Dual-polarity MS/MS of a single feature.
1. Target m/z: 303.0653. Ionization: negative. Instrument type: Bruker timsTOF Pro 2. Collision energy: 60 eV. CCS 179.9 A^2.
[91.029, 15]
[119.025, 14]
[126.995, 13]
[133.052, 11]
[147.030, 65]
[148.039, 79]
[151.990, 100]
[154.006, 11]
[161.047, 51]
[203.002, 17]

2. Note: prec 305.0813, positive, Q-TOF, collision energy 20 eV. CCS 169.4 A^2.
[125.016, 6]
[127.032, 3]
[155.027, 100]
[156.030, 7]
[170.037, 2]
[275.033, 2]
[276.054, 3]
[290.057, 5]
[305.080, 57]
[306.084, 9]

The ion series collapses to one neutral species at 304.0726 from 303.0653 as [M-H]-, 304.0740 from 305.0813 as [M+H]+.
FORMULA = C14H13ClN4O2
FRAGMENTS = from the [M-H]- precursor, 161.047 C7H5N4O-, 151.990 C7H3ClNO-, 147.030 C6H3N4O-, 126.995 C6H4ClO-, 119.025 C6H3N2O-
SMILES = COc1ccc(Cl)cc1CNc1ncnc2onc(C)c12
